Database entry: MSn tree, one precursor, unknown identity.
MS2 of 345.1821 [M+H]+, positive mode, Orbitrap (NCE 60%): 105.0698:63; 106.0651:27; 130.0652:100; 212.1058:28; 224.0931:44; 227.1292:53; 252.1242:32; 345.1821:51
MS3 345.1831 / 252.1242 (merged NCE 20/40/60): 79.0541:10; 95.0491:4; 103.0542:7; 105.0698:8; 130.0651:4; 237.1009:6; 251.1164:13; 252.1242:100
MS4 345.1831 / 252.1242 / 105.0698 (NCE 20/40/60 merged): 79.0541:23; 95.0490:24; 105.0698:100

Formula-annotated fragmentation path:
C20H21N6+, minus C6H7N gives C14H14N5+, minus C6H5N5 gives C8H9+
1. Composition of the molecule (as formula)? C20H20N6
2. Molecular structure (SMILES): Cc1ccc(Nc2nc(Nc3ccccc3)nc3c2cnn3C)c(C)c1
